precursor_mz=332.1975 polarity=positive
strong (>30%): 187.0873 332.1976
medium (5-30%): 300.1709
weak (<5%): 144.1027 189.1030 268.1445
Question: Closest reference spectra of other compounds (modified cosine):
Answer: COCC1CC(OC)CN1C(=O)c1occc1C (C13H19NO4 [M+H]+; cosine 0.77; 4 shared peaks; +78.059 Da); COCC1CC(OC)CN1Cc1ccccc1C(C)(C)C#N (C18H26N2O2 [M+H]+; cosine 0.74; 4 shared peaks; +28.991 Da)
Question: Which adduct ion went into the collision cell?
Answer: [M+H]+
Question: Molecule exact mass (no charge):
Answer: 331.1896
Question: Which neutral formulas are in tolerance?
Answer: C10H27ClFN7O2 (+1.0 ppm), C9H27FN7O3P (+1.6 ppm), C18H25N3O3 (+1.9 ppm), C17H30ClNO3 (-3.6 ppm), C12H26N7O2P (+5.0 ppm); 23 CHNOPSFCl formulas within 10 ppm
Question: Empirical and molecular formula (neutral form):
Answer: C18H25N3O3
Question: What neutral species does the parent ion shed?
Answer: CH4O (methanol) to 300.1709
Question: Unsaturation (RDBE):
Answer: 8
Question: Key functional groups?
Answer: methoxy; tertiary amine; benzene ring; pyrrolidine; pyrazole
Question: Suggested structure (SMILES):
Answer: c1cccc(-n2nccc2CN2CC(OC)CC2COC)c1OC
Question: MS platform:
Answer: Bruker timsTOF Pro 2
Question: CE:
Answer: 20 eV
Question: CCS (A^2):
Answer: 168.9
